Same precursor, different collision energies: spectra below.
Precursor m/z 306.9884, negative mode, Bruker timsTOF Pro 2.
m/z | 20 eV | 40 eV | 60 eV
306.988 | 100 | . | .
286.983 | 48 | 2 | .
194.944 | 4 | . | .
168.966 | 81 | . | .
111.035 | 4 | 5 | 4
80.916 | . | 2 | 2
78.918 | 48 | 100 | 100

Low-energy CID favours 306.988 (C13H9BrFN2O-), whereas high-energy CID favours 78.918 (Br-).
- What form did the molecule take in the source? [M-H]-
- MS2 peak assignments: 286.983 C13H8BrN2O-, 168.966 C7H6Br-, 78.918 Br-
- Formula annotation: C13H10BrFN2O
- Putative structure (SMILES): O=C(Cc1cccc(Br)c1)Nc1ccncc1F
